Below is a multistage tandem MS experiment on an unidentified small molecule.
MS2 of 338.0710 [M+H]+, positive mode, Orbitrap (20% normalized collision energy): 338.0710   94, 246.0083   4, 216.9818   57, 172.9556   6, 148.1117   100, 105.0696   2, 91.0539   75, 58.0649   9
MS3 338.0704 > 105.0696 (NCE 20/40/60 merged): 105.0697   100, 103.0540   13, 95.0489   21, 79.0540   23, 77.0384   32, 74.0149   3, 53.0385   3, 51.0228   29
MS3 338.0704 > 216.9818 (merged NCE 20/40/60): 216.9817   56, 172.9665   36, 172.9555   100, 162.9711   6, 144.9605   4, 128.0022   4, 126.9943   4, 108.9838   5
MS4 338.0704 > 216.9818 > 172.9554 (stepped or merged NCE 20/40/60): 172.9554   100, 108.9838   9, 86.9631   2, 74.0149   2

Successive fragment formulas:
C17H18Cl2NO2+ -(C9H9Cl2NO2)-> C8H9+
C17H18Cl2NO2+ -(C8H11N)-> C9H7Cl2O2+ -(C2H4O)-> C7H3Cl2O+
Formula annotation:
C17H17Cl2NO2
Predicted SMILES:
CN(CCOC(=O)c1ccc(Cl)cc1Cl)Cc1ccccc1
